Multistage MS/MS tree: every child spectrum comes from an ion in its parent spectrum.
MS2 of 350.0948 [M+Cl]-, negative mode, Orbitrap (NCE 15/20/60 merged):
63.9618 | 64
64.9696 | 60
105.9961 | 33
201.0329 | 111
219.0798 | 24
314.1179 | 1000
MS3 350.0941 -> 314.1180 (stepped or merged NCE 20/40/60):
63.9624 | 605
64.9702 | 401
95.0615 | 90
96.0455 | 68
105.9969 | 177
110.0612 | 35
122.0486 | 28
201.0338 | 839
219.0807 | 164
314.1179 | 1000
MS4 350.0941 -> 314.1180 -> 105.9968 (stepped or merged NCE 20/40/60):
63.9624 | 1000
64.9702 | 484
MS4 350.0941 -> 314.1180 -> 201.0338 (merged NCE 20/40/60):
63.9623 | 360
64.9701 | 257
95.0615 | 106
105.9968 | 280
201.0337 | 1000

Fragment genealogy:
C13H21ClN3O4S- -(ClH)-> C13H20N3O4S- -(C11H16N2O2)-> C2H4NO2S-
C13H21ClN3O4S- -(ClH)-> C13H20N3O4S- -(C6H11NO)-> C7H9N2O3S-
FORMULA: C13H21N3O4S
SMILES: Cc1noc(C)c1S(=O)(=O)NC1CN(C2CCOCC2)C1
